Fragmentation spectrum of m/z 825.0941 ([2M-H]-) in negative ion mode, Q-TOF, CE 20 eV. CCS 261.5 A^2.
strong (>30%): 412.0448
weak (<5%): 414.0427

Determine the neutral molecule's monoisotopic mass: 413.0504. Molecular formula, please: C19H15N3O4S2.
